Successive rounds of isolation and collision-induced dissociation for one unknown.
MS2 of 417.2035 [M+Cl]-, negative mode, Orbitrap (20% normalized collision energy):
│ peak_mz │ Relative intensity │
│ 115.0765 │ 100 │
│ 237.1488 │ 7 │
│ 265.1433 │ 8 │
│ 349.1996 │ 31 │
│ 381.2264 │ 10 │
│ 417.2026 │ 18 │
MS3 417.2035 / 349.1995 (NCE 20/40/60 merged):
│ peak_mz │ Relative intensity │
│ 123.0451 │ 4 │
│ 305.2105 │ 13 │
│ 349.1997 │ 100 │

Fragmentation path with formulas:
C21H34ClO6-, minus CH5ClO gives C20H29O5-
FORMULA: C21H34O6
NAME: (1,9,9b-trihydroxy-6,6,9a-trimethyl-3,5,5a,7,8,9-hexahydro-1H-benzo[e][2]benzofuran-5-yl) hexanoate
SMILES: CCCCCC(=O)OC1C=C2COC(O)C2(O)C2(C)C(O)CCC(C)(C)C12
